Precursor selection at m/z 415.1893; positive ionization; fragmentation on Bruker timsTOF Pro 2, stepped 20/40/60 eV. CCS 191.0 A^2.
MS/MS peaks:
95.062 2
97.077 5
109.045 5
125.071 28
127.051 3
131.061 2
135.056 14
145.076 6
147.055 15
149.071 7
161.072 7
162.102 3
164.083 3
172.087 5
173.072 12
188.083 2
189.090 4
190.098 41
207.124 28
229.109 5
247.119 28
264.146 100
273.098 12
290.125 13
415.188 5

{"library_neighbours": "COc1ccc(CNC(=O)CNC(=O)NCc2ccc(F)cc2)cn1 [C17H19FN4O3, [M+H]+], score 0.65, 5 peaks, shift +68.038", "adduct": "[M+H]+", "formula": "C20H23FN6O3", "fragments": "264.146 C12H18N5O2+; 247.119 C12H15N4O2+; 207.124 C10H15N4O+; 190.098 C10H12N3O+; 125.071 C6H9N2O+", "smiles": "C(=O)(CNC(=O)NCc1ccc(F)cc1)N1CCN(c2ncccc2C(N)=O)CC1"}
